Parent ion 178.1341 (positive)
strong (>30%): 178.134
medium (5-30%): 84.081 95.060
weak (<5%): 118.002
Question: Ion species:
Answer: [M+H]+
Question: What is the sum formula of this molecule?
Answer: C10H15N3
Question: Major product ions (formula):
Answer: 95.060 C5H7N2+; 84.081 C5H10N+
Question: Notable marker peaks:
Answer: 84.081 = tetrahydropyridinium (piperidine type)
Question: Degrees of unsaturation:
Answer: 5
Question: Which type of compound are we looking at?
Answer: Organonitrogen compounds / Amines
Question: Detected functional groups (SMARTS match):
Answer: piperidine
Question: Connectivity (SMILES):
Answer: Cc1nccnc1N1CCCCC1
Question: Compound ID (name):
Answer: Modaline
Question: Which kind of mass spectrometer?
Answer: Orbitrap ID-X
Question: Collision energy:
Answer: 20% (normalized)
